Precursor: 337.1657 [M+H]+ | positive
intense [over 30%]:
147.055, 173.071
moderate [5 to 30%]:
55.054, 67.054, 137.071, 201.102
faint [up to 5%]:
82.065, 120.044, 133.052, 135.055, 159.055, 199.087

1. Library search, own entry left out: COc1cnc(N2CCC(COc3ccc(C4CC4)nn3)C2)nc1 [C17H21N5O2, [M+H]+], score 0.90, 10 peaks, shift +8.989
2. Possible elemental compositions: C19H20N4O2 (-0.6 ppm), C12H20N10S (-2.6 ppm), C14H20F4N4O (+3.3 ppm), C14H23F3N4S (-3.4 ppm); 22 CHNOPSFCl formulas within 5 ppm
3. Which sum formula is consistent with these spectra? C19H20N4O2
4. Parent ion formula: C19H21N4O2+
5. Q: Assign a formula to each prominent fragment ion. 201.102 C12H13N2O+, 173.071 C10H9N2O+, 147.055 C8H7N2O+, 137.071 C7H9N2O+, 135.055 C7H7N2O+, 120.044 C7H6NO+, 67.054 C5H7+, 55.054 C4H7+
6. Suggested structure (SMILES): c1ccc2oc(N3CCC(COc4ccc(C5CC5)nn4)C3)nc2c1
7. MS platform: Orbitrap ID-X
8. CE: 60% (normalized)
